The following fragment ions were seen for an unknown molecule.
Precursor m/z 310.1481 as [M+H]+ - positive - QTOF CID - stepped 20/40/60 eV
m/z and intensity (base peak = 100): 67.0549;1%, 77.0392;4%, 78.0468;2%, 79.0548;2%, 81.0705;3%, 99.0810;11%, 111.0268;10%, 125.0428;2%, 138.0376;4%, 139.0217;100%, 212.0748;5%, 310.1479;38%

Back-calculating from [M+H]+, 310.1481 - 1.0073 yields a neutral mass of 309.1408 Da.
Q: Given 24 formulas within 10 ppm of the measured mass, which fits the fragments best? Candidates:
C9H23N7OS2 +0.9 ppm, 25%
C16H23NO3S +3.1 ppm, 100%
C10H24N5O2PS +6.4 ppm, 100%
C9H20FN7O2S +8.1 ppm, 100%
C11H21F2N5OS -8.6 ppm, 96%
Coverage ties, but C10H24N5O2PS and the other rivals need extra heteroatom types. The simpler C16H23NO3S is right (+3.1 ppm; RDBE 6).
Sub-formulas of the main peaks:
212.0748 C10H14NO2S+, loss of C6H10O
139.0217 C7H7OS+, loss of C9H17NO2
138.0376 C7H8NS+, loss of C9H16O3
111.0268 C6H7S+, loss of C10H17NO3
99.0810 C6H11O+, loss of C10H13NO2S
Which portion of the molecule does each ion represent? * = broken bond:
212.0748 *N(C(=O)c1cc(C)sc1C)C1COC1
139.0217 *C(=O)c1cc(C)sc1C
111.0268 *c1cc(C)sc1C
99.0810 *CC1CCOCC1
What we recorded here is 2,5-dimethyl-N-[(oxan-4-yl)methyl]-N-(oxetan-3-yl)thiophene-3-carboxamide, with formula C16H23NO3S and SMILES C1CC(CN(C(=O)c2cc(C)sc2C)C2COC2)CCO1.
